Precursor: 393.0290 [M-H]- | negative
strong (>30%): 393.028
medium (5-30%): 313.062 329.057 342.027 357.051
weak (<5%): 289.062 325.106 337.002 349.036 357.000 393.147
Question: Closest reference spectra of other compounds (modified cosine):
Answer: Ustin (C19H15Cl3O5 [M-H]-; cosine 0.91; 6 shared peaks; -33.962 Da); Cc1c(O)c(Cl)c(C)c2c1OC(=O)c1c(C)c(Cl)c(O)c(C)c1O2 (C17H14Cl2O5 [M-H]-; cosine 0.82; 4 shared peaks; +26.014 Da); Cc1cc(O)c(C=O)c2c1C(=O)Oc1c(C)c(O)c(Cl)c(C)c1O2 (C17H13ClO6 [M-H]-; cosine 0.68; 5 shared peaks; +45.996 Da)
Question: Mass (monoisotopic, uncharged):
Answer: 394.0375
Question: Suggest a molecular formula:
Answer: C19H16Cl2O5
Question: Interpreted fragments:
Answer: 357.051 C19H14ClO5-, 342.027 C18H11ClO5-, 329.057 C18H14ClO4-, 313.062 C18H14ClO3-
Question: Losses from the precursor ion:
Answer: ClH (hydrogen chloride) to 357.051
Question: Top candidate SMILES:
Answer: CC=C(C)c1c(Cl)c(O)c(C)c2c1Oc1cc(O)c(Cl)c(C)c1C(=O)O2
Question: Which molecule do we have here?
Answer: Ustin II
Question: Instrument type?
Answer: Orbitrap ID-X
Question: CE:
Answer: NCE 20
